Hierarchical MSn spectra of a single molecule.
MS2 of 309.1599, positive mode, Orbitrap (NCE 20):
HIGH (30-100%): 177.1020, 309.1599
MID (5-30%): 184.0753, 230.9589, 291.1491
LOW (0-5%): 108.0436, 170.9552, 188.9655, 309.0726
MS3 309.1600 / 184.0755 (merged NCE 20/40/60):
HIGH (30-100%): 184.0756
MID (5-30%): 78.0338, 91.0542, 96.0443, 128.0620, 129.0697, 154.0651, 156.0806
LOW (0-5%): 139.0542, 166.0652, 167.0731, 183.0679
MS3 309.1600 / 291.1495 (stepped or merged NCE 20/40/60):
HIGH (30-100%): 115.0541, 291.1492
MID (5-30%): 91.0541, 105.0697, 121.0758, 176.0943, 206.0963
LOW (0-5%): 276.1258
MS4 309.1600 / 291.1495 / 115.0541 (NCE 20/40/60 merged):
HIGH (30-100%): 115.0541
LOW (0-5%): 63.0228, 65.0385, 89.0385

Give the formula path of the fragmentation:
C19H21N2O2+, minus C7H11NO gives C12H10NO+
C19H21N2O2+, minus H2O gives C19H19N2O+, minus C10H12N2O gives C9H7+
Q: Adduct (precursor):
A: [M+H]+
Q: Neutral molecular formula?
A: C19H20N2O2
Q: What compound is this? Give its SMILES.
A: O=C(CCc1ccccc1)Nc1cccc(N2CCCC2=O)c1
